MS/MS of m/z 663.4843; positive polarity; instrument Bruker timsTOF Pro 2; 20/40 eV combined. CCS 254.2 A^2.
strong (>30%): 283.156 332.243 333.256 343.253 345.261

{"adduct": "[2M+H]+", "formula": "C18H29N5O", "precursor_ion": "C36H59N10O2+", "groups": "tertiary amine; piperazine; pyrazole", "smiles": "Cc1noc(C)c1CN1CCN(Cc2cnn(C(C)(C)C)c2)CC1"}
